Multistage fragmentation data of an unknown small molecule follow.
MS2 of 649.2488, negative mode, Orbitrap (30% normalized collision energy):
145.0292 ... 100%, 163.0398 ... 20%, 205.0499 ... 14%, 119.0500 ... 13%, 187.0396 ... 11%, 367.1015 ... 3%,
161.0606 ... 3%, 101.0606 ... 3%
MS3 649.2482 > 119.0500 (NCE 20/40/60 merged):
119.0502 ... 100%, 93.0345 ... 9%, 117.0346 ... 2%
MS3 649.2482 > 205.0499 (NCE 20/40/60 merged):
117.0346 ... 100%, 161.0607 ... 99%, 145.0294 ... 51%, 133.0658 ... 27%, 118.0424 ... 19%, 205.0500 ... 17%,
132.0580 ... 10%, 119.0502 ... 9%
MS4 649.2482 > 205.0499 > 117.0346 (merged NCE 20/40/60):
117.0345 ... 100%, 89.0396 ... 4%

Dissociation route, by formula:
C32H41O14- -(C24H34O13)-> C8H7O-
C32H41O14- -(C21H32O10)-> C11H9O4- -(C3H4O3)-> C8H5O-
adduct	[M-H]-
formula	C32H42O14
class	Lipids and lipid-like molecules > Prenol lipids > Terpene glycosides
smiles	CC(=O)OCC1(O)CCC2C(COC3OC(CO)C(O)C(O)C3OC(=O)C=Cc3ccc(O)cc3)=COC(OC(=O)CC(C)C)C21
